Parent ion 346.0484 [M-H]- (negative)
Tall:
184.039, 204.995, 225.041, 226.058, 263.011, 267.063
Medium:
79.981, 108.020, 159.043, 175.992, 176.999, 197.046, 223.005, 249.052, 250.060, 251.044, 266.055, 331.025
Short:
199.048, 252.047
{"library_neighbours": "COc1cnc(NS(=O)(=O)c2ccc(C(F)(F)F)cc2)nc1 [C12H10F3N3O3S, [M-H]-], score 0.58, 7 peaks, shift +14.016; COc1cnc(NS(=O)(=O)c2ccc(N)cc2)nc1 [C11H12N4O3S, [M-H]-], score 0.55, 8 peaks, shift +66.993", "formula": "C13H12F3N3O3S", "groups": "methoxy, sulfonamide, benzene ring, pyrimidine, trifluoromethyl", "smiles": "COc1cnc(NS(=O)(=O)c2ccc(C(F)(F)F)cc2C)nc1", "instrument": "Bruker timsTOF Pro 2", "collision_energy": "40 eV", "ccs": "171.6"}
